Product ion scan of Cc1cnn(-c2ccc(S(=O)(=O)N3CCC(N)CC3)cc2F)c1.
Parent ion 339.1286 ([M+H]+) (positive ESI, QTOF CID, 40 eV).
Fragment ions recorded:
135.036 4
148.056 5
175.067 100
191.062 48
239.029 10
268.056 2
CCS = 184.5
